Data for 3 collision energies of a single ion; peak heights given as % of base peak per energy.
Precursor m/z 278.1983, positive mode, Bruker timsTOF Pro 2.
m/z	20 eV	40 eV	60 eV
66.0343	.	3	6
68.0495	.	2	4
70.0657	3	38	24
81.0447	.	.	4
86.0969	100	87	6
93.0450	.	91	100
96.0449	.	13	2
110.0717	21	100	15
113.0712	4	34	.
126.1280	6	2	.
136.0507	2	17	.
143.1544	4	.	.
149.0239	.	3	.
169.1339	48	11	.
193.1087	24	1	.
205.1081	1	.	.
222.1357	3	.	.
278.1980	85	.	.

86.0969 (C5H12N+) dominates at low energy and 93.0450 (C5H5N2+) at high energy.
adduct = [M+H]+
fragments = 193.1087 C9H13N4O+; 169.1339 C9H17N2O+; 136.0507 C6H6N3O+; 113.0712 C5H9N2O+; 110.0717 C5H8N3+; 96.0449 C5H6NO+; 93.0450 C5H5N2+; 86.0969 C5H12N+
formula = C14H23N5O
smiles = CC(C)(C)N1CCC1CNC(=O)NCc1cnccn1
name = 3-[(1-tert-butylazetidin-2-yl)methyl]-1-[(pyrazin-2-yl)methyl]urea
